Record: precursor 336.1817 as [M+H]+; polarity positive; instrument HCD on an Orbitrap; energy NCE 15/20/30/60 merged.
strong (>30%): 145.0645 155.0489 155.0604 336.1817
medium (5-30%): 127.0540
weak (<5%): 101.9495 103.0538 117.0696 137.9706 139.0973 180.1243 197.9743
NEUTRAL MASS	335.1746
PRECURSOR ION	C19H22N5O+
FRAGMENTS	155.0489 C11H7O+; 127.0540 C10H7+
FORMULA	C19H21N5O
RDBE	12
GROUPS	amide, aniline nitrogen, benzene ring, piperazine
SMILES	Cc1nnc(N2CCN(C(=O)c3cccc4ccccc34)CC2)n1C
